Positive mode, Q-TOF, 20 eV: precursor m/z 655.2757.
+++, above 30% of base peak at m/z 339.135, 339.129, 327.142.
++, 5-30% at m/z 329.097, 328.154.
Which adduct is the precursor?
[2M+Na]+
Elemental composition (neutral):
C17H20N2O4
Ring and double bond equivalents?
9
